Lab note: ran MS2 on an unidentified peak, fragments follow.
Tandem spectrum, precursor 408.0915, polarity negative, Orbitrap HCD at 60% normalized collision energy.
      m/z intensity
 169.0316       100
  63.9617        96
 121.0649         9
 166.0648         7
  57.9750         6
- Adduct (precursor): [M-H]-
- Molecular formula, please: C22H19NO5S
- Proposed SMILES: CCc1ccc(S(=O)(=O)Nc2cc3c(C(=O)O)c(C)oc3c3ccccc23)cc1
